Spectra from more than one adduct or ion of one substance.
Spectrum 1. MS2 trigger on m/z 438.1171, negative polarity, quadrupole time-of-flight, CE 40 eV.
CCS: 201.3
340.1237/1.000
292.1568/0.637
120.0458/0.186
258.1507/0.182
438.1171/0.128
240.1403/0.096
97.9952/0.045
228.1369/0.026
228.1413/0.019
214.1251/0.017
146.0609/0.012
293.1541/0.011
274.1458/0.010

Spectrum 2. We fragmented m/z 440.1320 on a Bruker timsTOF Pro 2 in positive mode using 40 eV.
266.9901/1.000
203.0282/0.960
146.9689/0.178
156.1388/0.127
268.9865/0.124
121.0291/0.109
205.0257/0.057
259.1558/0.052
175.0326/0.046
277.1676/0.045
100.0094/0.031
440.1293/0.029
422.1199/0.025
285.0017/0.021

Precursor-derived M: 439.1244 from 438.1171 as [M-H]-; 439.1247 from 440.1320 as [M+H]+.
Question: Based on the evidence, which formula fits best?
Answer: C19H25N3O5S2
Question: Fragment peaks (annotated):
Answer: from the [M-H]- precursor, 340.1237 C16H22NO5S-; 258.1507 C16H20NO2-; 240.1403 C16H18NO-; 120.0458 C7H6NO-; 97.9952 C3H2N2S-
Question: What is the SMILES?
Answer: O=C(c1ccc(S(=O)(=O)Nc2nccs2)cc1)N1CCC(CCO)(CCO)CC1
Question: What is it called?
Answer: 4-[4,4-bis(2-hydroxyethyl)piperidine-1-carbonyl]-N-(1,3-thiazol-2-yl)benzene-1-sulfonamide
